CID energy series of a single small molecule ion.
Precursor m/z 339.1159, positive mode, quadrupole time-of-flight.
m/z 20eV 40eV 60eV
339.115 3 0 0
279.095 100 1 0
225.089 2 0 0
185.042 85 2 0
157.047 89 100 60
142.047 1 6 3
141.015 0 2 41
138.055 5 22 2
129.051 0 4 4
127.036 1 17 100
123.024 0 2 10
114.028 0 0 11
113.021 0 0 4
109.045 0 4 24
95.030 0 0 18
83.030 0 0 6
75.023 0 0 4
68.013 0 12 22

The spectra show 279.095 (C14H13F2N2O2+) as the strongest signal at low energy, with 127.036 (C7H5F2+) taking its place at high energy.
ADDUCT	[M+H]+
FRAGMENTS	279.095 C14H13F2N2O2+; 185.042 C9H7F2O2+; 157.047 C8H7F2O+; 141.015 C7H3F2O+; 138.055 C7H8NO2+; 127.036 C7H5F2+; 114.028 C6H4F2+; 109.045 C7H6F+
FORMULA	C16H16F2N2O4
SMILES	COC(=O)C(NC(=O)c1cc(C(C)C)no1)c1ccc(F)cc1F
